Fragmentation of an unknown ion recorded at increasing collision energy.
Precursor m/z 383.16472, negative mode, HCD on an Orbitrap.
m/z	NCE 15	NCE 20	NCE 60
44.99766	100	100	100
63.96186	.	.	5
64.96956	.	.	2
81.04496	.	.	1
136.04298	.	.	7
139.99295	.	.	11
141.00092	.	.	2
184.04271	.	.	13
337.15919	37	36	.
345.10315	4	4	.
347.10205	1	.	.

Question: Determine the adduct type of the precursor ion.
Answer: [M+HCOO]-
Question: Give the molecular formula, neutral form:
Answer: C17H26N2O3S
Question: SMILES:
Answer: CCN(CC)S(=O)(=O)c1ccc(C(=O)NC2CCCCC2)cc1
